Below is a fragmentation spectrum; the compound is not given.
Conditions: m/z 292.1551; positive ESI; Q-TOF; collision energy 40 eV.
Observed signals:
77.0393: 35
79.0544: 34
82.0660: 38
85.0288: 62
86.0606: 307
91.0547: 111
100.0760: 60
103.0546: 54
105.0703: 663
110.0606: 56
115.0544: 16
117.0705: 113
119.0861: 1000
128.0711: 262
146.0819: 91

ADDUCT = [M+H]+
FORMULA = C16H21NO4
SMILES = Cc1cccc(CCC(=O)N2CCOC(CC(=O)O)C2)c1
